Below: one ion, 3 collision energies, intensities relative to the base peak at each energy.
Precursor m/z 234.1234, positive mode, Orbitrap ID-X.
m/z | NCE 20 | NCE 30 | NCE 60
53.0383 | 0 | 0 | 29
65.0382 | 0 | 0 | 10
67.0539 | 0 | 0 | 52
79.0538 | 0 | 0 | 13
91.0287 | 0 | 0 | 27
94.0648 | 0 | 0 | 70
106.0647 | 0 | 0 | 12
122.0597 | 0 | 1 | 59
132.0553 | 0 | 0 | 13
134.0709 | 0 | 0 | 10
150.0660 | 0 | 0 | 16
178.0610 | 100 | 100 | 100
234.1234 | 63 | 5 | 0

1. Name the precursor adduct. [M+H]+
2. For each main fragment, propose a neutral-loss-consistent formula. 178.0610 C8H8N3O2+, 150.0660 C7H8N3O+, 134.0709 C7H8N3+, 132.0553 C7H6N3+
3. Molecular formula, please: C12H15N3O2
4. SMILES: OC(=O)c1cc(C)nc2c1cnn2C(C)CC
